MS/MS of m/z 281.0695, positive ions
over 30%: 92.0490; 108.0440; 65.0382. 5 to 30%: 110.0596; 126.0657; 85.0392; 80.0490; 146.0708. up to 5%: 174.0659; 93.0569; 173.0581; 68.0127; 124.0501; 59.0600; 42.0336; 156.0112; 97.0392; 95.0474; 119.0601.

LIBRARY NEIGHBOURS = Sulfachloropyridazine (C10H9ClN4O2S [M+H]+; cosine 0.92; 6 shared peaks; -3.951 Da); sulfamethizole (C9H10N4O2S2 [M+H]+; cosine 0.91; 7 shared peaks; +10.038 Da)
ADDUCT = [M+H]+
NEUTRAL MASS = 280.0630
FORMULA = C11H12N4O3S
CLASS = Benzenoids > Benzene and substituted derivatives > Benzenesulfonamides
SMILES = COc1cc(NS(=O)(=O)c2ccc(N)cc2)ncn1
NAME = sulfamonomethoxine
INSTRUMENT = Orbitrap ID-X
COLLISION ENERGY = NCE 60%
